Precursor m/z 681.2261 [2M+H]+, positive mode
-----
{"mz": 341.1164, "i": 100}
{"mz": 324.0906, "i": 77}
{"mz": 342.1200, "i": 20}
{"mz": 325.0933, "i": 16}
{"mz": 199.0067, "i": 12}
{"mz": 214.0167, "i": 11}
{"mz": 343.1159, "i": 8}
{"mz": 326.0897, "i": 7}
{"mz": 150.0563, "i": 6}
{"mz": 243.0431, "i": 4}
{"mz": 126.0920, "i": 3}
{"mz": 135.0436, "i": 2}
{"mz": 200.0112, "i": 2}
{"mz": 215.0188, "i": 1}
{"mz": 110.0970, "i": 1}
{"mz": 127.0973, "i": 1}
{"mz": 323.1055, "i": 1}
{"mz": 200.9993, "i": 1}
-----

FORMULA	C15H20N2O5S
DIAGNOSTIC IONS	135.0436 = methylenedioxybenzyl or methoxybenzoyl
SMILES	COc1ccc(S(=O)(=O)N2CCC3(CCOC3)C2)cc1C(N)=O
INSTRUMENT	Bruker timsTOF Pro 2
COLLISION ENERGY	stepped 20/40/60 eV
CCS	249.3
